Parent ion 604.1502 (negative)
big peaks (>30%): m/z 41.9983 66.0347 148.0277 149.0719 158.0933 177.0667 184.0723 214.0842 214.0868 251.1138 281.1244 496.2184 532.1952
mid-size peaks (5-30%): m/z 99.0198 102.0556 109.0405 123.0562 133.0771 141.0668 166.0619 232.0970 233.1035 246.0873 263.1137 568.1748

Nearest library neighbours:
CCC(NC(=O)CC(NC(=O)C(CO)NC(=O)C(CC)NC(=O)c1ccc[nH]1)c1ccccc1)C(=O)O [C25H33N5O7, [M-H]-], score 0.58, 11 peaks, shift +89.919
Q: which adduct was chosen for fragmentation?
[M+Cl]-
Neutral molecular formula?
C25H33Cl2N5O6
Calculate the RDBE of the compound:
11
Into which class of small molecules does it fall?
Hybrid peptides
State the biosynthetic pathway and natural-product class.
Amino acids and Peptides; Oligopeptides
Candidate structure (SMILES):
C(C)C1NC(=O)CC(c2ccccc2)NC(=O)C(CO)NC(=O)C(CC)NC(=O)C2C(Cl)C(Cl)CN2C1=O
Proposed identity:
actinc
Genus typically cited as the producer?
Aster
MS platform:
Orbitrap ID-X, MSn scans merged into one pseudo-MS2
Collision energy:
stepped or merged NCE 20/30/40/60
